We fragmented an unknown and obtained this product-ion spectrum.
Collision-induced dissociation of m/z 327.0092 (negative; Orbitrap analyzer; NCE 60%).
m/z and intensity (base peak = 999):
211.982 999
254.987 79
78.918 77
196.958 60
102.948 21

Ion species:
[M-H]-
Deduce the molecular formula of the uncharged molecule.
C11H13BrN4O3
SMILES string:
O=C(O)CCn1ncn2nc(C(C)C)c(Br)c2c1=O
